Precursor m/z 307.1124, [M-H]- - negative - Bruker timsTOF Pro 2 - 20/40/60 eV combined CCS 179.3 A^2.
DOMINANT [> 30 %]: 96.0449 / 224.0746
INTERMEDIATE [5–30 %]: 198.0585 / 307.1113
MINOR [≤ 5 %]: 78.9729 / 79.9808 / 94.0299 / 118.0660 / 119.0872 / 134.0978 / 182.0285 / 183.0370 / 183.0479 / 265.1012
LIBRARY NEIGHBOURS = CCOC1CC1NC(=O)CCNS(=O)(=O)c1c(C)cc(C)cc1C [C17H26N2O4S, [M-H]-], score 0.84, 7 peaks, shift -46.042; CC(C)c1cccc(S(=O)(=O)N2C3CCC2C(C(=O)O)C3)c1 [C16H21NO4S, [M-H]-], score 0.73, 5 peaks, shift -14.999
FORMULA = C15H20N2O3S
PRECURSOR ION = C15H19N2O3S-
FRAGMENTS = 224.0746 C11H14NO2S-; 198.0585 C9H12NO2S-; 96.0449 C5H6NO-
SMILES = C#CCNC(=O)CCNS(=O)(=O)c1ccc(C(C)C)cc1
NAME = N-(prop-2-yn-1-yl)-3-[4-(propan-2-yl)benzenesulfonamido]propanamide
